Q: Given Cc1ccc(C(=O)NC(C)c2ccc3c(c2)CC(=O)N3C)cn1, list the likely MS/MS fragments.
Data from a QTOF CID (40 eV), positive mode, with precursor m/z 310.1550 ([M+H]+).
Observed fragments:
ProductMz | 92.050 | 94.066 | 110.061 | 117.070 | 120.045 | 137.071 | 146.097 | 174.092
Abund | 13 | 19 | 3 | 2 | 4 | 100 | 5 | 38
